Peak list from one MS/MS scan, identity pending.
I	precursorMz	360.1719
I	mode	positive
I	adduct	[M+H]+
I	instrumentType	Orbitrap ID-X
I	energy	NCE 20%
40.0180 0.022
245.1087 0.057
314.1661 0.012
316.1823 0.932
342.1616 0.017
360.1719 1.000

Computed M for [M+H]+: 360.1719 - 1.0073 = 359.1646
formula_candidates=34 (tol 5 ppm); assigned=C19H22FN3O3; error=+0.3 ppm; rdbe=10
Given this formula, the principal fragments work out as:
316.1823 C18H23FN3O+, loss of carbon dioxide (CO2)
245.1087 C14H14FN2O+, loss of C5H9NO2
Here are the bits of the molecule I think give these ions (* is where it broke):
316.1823 *c1cn(C2CC2)c2cc(N3CCN(CC)CC3)c(F)cc2c1=O
Here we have Enrofloxacin, C19H22FN3O3, whose SMILES is CCN1CCN(c2cc3c(cc2F)c(=O)c(C(=O)O)cn3C2CC2)CC1.
